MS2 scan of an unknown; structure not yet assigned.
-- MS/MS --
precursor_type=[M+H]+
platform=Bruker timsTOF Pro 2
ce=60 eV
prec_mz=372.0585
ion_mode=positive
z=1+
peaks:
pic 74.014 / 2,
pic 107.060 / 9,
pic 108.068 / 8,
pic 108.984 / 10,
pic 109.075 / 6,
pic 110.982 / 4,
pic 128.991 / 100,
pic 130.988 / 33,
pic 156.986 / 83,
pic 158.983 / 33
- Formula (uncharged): C15H15ClFN3O3S
- What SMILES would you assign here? Cn1cc(C2CS(=O)(=O)CCN2C(=O)c2ccc(Cl)c(F)c2)cn1
